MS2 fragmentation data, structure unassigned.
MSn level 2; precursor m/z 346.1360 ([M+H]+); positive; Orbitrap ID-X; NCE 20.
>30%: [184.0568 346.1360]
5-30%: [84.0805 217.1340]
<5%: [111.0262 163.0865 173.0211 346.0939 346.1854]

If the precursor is [M+H]+, then M = 346.1360 - 1.0073 = 345.1287 Da.
At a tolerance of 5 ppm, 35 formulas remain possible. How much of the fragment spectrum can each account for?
C18H17F2N3O2 -0.5 ppm, 96%
C13H23N5O2S2 -1.7 ppm, 99%
C13H20FN5O3S +4.7 ppm, 99%
Fragments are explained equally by C18H17F2N3O2 and C13H23N5O2S2; identified formula C18H17F2N3O2 (-0.5 ppm, RDBE 11).
What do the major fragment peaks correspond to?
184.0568 C9H8F2NO+, loss of C9H10N2O
163.0865 C9H11N2O+, loss of C9H7F2NO
Which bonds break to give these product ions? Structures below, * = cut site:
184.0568 *CCNC(=O)c1c(F)cccc1F
163.0865 *n1nc(C)c(-c2ccco2)c1C
Formula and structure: C18H17F2N3O2; Cc1nn(CCNC(=O)c2c(F)cccc2F)c(C)c1-c1ccco1
